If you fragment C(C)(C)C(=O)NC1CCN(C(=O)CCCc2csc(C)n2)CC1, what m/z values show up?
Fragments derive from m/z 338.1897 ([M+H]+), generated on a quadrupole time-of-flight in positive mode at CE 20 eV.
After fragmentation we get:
140.0534/2 | 168.0486/100 | 170.0455/5 | 171.1495/5 | 338.1904/95
